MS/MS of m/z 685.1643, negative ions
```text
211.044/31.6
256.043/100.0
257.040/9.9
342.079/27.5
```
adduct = [2M-H]-
neutral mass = 343.0856
formula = C18H14FNO5
precursor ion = C36H27F2N2O10-
groups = carboxylic acid, ester, benzene ring, aryl fluoride
smiles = CC(CC(=O)O)OC(=O)c1ccc2noc(-c3ccc(F)cc3)c2c1
instrument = Bruker timsTOF Pro 2
collision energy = stepped 20/40/60 eV
ccs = 230.0
